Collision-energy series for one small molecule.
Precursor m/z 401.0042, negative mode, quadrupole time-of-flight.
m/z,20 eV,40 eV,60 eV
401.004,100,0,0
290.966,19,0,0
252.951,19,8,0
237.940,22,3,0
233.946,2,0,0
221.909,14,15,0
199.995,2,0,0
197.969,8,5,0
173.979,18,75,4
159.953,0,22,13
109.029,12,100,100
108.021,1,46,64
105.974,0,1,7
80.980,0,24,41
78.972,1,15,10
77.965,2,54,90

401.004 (C15H14ClN2O5S2-) dominates at low energy and 109.029 (C6H5O2-) at high energy.
What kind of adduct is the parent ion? [M-H]-. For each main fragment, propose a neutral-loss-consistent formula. 290.966 C9H8ClN2O3S2-, 252.951 C6H6ClN2O3S2-, 237.940 C6H5ClNO3S2-, 221.909 C5HClNO3S2-, 173.979 C6H5ClNOS-, 159.953 C4H2NO2S2-, 109.029 C6H5O2-, 80.980 C4HS-. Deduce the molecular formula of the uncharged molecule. C15H15ClN2O5S2. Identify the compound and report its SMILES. c12ccccc1OC(CN(C)C(=O)c1cc(Cl)sc1S(N)(=O)=O)CO2.
